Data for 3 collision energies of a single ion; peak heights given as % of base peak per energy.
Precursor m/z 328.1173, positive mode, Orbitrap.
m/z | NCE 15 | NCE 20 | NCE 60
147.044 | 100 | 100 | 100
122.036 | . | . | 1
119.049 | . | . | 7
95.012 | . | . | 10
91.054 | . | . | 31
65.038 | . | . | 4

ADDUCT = [M+H]+
FRAGMENTS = 147.044 C9H7O2+; 91.054 C7H7+
FORMULA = C18H17NO5
SMILES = COc1ccccc1OCC(=O)NCc1ccc(-c2ccco2)o1
